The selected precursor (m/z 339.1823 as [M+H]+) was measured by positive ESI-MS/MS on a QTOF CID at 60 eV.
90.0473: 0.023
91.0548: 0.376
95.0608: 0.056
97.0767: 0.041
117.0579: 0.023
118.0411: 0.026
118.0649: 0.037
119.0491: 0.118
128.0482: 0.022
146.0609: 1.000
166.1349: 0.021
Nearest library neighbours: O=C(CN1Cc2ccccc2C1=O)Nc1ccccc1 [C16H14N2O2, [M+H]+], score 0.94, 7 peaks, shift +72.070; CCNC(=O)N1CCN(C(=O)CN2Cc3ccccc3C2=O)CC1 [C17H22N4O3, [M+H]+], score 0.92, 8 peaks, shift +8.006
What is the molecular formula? C19H22N4O2
Molecular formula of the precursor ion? C19H23N4O2+
Rings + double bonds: 11
Q: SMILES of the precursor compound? Cc1cc(C2CCCN(C(=O)CN3Cc4ccccc4C3=O)C2)n[nH]1
